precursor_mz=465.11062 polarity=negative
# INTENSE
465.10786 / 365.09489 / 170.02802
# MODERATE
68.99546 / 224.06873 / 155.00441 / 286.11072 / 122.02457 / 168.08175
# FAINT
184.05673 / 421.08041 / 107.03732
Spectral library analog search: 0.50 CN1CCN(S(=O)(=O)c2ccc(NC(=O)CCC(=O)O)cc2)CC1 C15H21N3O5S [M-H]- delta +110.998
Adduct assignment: [M-H]-
Possible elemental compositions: C16H29ClF2N2O5S2 (+1.0 ppm), C22H21F3N2O4S (+1.0 ppm), C13H18F3N10O4P (-5.0 ppm); 196 CHNOPSFCl formulas within 5 ppm
Which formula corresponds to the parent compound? C22H21F3N2O4S
Total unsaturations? 12
Which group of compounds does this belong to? Anilides
Anyone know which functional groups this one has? amide; sulfone; alcohol; benzene ring; trifluoromethyl
What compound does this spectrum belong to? Esaxerenone
Report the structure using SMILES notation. Cc1c(C(=O)Nc2ccc(S(C)(=O)=O)cc2)cn(CCO)c1-c1ccccc1C(F)(F)F
Instrument: Orbitrap ID-X
Which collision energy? merged NCE 20/30/45/60
